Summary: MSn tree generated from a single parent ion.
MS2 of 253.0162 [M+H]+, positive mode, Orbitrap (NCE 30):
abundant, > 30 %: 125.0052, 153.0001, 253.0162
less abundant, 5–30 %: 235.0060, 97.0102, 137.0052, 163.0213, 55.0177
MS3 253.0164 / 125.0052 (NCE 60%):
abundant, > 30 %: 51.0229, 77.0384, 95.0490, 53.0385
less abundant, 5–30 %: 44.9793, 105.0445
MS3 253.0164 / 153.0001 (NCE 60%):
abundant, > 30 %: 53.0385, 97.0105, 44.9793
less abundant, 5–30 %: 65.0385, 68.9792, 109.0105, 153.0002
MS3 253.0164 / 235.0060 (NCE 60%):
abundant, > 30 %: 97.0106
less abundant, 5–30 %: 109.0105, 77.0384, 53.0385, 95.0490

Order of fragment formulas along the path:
C11H9O5S+, minus C5H4O4 gives C6H5OS+
C11H9O5S+, minus H2O gives C11H7O4S+
FORMULA: C11H8O5S
SMILES: O=C(O)c1ccoc1S(=O)(=O)c1ccccc1
